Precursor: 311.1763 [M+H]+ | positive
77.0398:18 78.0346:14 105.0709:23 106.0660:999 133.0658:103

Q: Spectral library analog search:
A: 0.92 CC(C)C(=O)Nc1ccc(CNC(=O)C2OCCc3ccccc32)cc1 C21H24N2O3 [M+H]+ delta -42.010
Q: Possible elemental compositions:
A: C11H24ClFN6O (+2.0 ppm), C19H22N2O2 (+2.9 ppm), C13H24F2N2O4 (-4.5 ppm); 25 CHNOPSFCl formulas within 10 ppm
Q: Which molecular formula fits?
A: C19H22N2O2
Q: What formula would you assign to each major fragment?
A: 133.0658 C9H9O+, 106.0660 C7H8N+
Q: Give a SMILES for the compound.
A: CN(CCc1ccncc1)C(=O)CC1CCOc2ccccc21
Q: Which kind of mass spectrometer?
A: Bruker timsTOF Pro 2
Q: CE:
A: 40 eV
Q: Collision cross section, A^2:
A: 165.7
